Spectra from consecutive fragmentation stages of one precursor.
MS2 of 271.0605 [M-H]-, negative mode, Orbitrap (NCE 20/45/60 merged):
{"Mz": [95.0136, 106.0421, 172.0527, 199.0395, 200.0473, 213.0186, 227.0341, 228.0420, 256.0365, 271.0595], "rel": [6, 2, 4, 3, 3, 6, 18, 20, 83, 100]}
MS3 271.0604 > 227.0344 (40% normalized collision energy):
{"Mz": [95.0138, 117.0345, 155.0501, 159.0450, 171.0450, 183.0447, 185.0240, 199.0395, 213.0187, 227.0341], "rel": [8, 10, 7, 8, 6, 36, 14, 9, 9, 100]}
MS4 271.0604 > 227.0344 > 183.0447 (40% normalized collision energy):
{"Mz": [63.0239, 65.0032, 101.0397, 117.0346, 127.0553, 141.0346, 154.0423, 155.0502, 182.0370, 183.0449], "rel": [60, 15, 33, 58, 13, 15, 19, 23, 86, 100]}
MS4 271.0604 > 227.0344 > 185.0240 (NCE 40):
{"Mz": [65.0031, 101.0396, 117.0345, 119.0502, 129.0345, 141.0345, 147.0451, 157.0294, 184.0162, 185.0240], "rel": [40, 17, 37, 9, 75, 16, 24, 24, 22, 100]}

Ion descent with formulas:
C15H11O5- -(C2H4O)-> C13H7O4- -(CO2)-> C12H7O2-
C15H11O5- -(C2H4O)-> C13H7O4- -(C2H2O)-> C11H5O3-
{"formula": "C15H12O5", "class": "Organoheterocyclic compounds > Benzopyrans > 1-benzopyrans", "np_class": "Polyketides; Xanthones", "smiles": "COc1cc(O)c2c(=O)c3c(C)cc(O)cc3oc2c1", "name": "Griseoxanthone C"}
